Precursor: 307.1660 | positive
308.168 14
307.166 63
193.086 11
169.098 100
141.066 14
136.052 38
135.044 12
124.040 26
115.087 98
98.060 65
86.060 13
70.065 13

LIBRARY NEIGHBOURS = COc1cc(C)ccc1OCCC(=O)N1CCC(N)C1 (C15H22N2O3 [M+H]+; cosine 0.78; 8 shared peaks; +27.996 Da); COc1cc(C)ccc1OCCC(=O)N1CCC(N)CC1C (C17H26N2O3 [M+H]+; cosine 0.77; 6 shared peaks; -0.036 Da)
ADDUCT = [M+H]+
NEUTRAL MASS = 306.1580
FORMULA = C16H22N2O4
PRECURSOR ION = C16H23N2O4+
RDBE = 7
GROUPS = amide; methoxy; benzene ring; pyrrolidine
NAME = 1-[3-(2-methoxy-4-methylphenoxy)propanoyl]pyrrolidine-3-carboxamide
SMILES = COc1cc(C)ccc1OCCC(=O)N1CCC(C(N)=O)C1
INSTRUMENT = Bruker timsTOF Pro 2
COLLISION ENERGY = 20/40/60 eV combined
CCS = 173.5
